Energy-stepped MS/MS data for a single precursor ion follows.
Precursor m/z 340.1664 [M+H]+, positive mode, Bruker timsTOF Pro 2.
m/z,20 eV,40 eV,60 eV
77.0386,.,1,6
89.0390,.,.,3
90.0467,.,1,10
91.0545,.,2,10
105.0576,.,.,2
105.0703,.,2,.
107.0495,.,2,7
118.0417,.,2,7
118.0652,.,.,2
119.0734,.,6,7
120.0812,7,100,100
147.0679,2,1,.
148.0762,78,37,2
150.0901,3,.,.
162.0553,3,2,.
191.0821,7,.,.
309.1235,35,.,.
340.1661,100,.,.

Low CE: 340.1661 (C19H22N3O3+) most intense. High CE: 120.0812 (C8H10N+) most intense.
Q: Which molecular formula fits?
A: C19H21N3O3
Q: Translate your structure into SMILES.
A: CNC(=O)c1ccc(CN(C)CCn2c(=O)oc3ccccc32)cc1
